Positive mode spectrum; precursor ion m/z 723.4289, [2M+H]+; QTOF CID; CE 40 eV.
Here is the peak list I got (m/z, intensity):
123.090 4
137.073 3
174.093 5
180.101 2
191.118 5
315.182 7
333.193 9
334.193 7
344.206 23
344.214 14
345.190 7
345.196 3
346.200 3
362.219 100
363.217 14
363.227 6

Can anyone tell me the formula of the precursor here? C36H55N10O6+. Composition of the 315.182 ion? C17H23N4O2+. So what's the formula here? C18H27N5O3. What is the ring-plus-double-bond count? 8. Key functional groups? amide, secondary amine, piperidine, pyrazole. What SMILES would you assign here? C1CC2(CCN1)OC1(CNC(=O)c3cnn(C(C)C)c3)CC2(C(N)=O)C1.
